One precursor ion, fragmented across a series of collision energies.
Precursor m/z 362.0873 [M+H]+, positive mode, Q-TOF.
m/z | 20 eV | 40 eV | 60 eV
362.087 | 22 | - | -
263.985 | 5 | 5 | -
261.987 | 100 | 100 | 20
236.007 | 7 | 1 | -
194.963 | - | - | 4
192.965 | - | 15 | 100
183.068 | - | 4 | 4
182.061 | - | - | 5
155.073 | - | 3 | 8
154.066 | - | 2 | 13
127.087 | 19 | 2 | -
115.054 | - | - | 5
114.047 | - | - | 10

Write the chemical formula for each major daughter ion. 261.987 C12H9BrNO+, 154.066 C11H8N+, 127.087 C6H11N2O+
Formula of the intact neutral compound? C17H20BrN3O
Proposed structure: Cn1c(C(=O)N2CCC(CN)C2)ccc1-c1ccccc1Br
Known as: 1-{1-[5-(2-bromophenyl)-1-methyl-1H-pyrrole-2-carbonyl]pyrrolidin-3-yl}methanamine
